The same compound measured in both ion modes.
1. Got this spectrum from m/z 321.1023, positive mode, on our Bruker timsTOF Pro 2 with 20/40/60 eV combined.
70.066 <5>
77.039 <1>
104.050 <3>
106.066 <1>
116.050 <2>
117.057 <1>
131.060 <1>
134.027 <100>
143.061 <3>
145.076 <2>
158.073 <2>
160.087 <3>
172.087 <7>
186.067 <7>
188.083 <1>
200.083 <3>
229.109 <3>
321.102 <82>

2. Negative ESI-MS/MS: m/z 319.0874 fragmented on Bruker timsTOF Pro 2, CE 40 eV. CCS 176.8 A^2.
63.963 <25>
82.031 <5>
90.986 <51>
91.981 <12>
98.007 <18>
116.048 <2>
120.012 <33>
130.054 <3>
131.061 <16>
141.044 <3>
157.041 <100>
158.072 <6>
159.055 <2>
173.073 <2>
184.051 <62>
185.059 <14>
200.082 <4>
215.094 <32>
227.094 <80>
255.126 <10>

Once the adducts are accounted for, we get 320.0950 from 321.1023 as [M+H]+, 320.0947 from 319.0874 as [M-H]-.
Question: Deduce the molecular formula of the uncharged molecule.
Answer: C14H16N4O3S
Question: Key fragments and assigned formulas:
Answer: from the [M-H]- precursor, 227.094 C12H11N4O-, 215.094 C11H11N4O-, 184.051 C10H6N3O-, 120.012 C3H6NO2S-, 90.986 C2H3O2S-
Question: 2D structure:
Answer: O=C(CN1CCCS1(=O)=O)Nc1cnn(-c2ccccc2)c1
